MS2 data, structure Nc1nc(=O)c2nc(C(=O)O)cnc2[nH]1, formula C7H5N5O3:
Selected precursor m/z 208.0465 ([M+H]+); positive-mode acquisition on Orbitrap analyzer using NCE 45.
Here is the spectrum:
43.029 Th, 0.17 | 67.029 Th, 0.12 | 92.024 Th, 0.10 | 96.055 Th, 0.09 | 107.035 Th, 0.33 | 108.019 Th, 0.15 | 119.035 Th, 0.19 [C5H3N4+] | 120.019 Th, 0.08 | 121.050 Th, 0.14 [C5H5N4+] | 122.034 Th, 0.34 | 134.046 Th, 0.32 [C5H4N5+] | 135.030 Th, 0.26 | 137.045 Th, 0.37 | 153.040 Th, 0.10 | 162.041 Th, 0.13 [C6H4N5O+] | 164.057 Th, 0.30 [C6H6N5O+] | 165.041 Th, 0.22 [C6H5N4O2+] | 180.051 Th, 1.00 [C6H6N5O2+] | 181.036 Th, 0.15 | 208.047 Th, 0.14 [C7H6N5O3+]
